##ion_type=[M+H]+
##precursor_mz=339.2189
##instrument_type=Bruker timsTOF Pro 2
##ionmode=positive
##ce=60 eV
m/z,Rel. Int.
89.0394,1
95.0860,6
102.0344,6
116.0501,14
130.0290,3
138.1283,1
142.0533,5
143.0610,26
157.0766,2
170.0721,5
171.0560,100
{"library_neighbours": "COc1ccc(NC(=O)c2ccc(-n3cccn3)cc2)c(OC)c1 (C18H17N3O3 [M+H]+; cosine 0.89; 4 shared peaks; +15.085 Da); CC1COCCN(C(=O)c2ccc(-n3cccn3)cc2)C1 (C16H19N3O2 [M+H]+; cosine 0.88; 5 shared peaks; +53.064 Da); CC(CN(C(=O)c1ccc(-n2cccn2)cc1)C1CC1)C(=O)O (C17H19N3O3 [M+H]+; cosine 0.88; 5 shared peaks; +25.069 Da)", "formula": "C20H26N4O", "fragments": "171.0560 C10H7N2O+, 143.0610 C9H7N2+, 116.0501 C8H6N+", "smiles": "CN1CCN(C(=O)c2ccccc2-c2ncc[nH]2)CC12CCCCC2", "name": "4-[2-(1H-imidazol-2-yl)benzoyl]-1-methyl-1,4-diazaspiro[5.5]undecane"}
